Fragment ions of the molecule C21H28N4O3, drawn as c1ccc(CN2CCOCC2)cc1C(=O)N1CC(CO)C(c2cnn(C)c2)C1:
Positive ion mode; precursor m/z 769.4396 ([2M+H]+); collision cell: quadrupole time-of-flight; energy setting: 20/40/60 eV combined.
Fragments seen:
**tall, >30%** 385.225 [C21H29N4O3+]
**medium, 5-30%** 298.156 [C17H20N3O2+],119.050 [C8H7O+]
**short, <5%** 204.103 [C12H14NO2+]
